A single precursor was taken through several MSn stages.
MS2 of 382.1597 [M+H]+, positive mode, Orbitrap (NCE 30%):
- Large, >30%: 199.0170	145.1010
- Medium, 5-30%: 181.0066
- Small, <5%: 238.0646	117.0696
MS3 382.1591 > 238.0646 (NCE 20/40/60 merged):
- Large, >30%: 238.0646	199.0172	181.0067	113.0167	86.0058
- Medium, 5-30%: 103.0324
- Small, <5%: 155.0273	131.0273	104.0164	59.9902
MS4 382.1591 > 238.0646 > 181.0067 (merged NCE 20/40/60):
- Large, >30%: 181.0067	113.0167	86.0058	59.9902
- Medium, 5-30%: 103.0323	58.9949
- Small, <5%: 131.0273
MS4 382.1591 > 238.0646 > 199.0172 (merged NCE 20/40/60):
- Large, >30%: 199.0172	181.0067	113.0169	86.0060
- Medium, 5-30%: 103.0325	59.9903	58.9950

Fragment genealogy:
C21H24N3O2S+ -(C11H12)-> C10H12N3O2S+ -(C3H7N)-> C7H5N2O2S+
Question: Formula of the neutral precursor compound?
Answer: C21H23N3O2S
Question: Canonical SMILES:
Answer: Cc1ccccc1C1CC(N(C(=O)c2cnc3n(c2=O)CCS3)C2CC2)C1
